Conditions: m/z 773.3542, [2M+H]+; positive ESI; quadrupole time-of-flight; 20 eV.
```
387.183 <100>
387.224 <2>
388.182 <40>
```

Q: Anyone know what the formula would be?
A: C23H22N4O2
Q: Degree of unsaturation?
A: 15
